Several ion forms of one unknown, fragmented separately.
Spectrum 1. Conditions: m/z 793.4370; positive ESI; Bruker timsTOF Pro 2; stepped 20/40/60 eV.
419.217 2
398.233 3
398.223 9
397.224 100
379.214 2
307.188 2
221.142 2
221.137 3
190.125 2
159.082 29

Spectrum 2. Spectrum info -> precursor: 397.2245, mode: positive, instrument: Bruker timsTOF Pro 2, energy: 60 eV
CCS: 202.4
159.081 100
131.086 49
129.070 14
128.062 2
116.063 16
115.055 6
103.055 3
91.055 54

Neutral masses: 396.2149 from 793.4370 as [2M+H]+; 396.2172 from 397.2245 as [M+H]+.
1. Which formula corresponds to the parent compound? C22H28N4O3
2. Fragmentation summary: from the [M+H]+ precursor, 159.081 C11H11O+, 131.086 C10H11+, 129.070 C10H9+, 116.063 C9H8+, 91.055 C7H7+
3. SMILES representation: N1(C(=O)c2ccc3c(c2)CCCC3)CCCC(c2n[nH]cc2NC(=O)COC)C1
